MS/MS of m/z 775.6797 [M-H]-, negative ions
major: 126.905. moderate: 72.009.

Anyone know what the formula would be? C15H11I4NO4
Are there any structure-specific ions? 126.905 = iodide
Chemical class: Organic acids and derivatives > Carboxylic acids and derivatives > Amino acids, peptides, and analogues
Groups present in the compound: carboxylic acid; phenol; primary amine; benzene ring
In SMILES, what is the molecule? NC(Cc1cc(I)c(Oc2cc(I)c(O)c(I)c2)c(I)c1)C(=O)O
What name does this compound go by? L-thyroxine
What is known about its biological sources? Homo sapiens
Instrument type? Orbitrap ID-X
Collision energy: NCE 20
